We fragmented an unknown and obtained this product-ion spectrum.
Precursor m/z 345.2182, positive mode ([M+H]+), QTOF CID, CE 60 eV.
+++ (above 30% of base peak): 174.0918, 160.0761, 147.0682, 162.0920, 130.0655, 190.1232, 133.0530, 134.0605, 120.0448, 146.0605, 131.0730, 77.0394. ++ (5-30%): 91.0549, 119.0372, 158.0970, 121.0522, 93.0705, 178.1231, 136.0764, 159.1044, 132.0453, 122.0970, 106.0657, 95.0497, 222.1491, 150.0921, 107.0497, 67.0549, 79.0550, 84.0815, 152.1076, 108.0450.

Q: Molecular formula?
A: C20H28N2O3
Q: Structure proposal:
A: COc1ccccc1N1CCCC(NC(=O)C2(C)CC3CCC2O3)C1
